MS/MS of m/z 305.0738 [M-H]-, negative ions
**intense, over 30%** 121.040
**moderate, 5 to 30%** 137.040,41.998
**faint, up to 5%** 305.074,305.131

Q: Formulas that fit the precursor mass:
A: C15H12F2N2O3 (-1.7 ppm), C16H16FO3P (-3.4 ppm), C8H12F2N8OS (-3.9 ppm); 36 CHNOPSFCl formulas within 5 ppm
Q: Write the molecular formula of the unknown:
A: C15H12F2N2O3
Q: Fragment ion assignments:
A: 121.040 C6H5N2O-, 41.998 CNO-
Q: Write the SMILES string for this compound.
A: n1ccc(C(=O)NC(CC(=O)O)c2ccc(F)cc2F)cc1
Q: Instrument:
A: Orbitrap ID-X
Q: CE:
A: 20% (normalized)
